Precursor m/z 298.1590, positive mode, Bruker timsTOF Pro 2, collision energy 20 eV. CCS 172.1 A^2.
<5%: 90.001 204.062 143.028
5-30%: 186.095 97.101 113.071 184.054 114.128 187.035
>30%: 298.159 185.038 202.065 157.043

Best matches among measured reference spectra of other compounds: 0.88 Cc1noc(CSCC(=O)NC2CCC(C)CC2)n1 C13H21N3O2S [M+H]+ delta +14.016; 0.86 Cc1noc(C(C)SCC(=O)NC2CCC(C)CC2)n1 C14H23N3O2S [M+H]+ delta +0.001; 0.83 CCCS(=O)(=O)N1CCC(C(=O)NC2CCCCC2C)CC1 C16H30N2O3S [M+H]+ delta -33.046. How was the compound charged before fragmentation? [M+H]+. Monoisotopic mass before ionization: 297.1511. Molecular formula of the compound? C14H23N3O2S. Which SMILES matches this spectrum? C(=O)(CSC(C)c1nc(C)no1)NC1CCCCC1C.
